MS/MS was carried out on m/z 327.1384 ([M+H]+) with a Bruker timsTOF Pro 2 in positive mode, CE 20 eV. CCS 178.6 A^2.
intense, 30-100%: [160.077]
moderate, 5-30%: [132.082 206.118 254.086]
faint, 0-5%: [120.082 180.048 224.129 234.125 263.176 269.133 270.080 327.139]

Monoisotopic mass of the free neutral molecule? 326.1300
What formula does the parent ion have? C15H23N2O4S+
For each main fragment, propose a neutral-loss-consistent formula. 206.118 C12H16NO2+, 160.077 C10H10NO+, 132.082 C9H10N+
What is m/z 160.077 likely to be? C10H10NO+
MolecularFormula: C15H22N2O4S
Does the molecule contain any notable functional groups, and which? amide, sulfonamide, benzene ring
Suggested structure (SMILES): CCOCC(=O)Nc1ccc(C)c(S(=O)(=O)NC2CC2)c1C
